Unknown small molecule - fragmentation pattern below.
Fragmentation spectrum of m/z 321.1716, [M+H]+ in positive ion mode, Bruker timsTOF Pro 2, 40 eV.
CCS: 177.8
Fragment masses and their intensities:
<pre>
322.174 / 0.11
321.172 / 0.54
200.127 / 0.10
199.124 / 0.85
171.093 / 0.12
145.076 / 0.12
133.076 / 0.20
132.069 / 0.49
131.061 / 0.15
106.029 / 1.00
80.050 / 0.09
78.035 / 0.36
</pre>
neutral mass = 320.1637
precursor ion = C19H21N4O+
fragments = 199.124 C13H15N2+; 171.093 C11H11N2+; 145.076 C9H9N2+; 133.076 C8H9N2+; 132.069 C8H8N2+; 131.061 C8H7N2+; 106.029 C6H4NO+; 78.035 C5H4N+
formula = C19H20N4O
rdbe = 12
groups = amide, benzene ring, pyridine, piperidine, imidazole
smiles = O=C(c1ccncc1)N1CCC(Cc2nc3ccccc3[nH]2)CC1
name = 2-{[1-(pyridine-4-carbonyl)piperidin-4-yl]methyl}-1H-1,3-benzodiazole
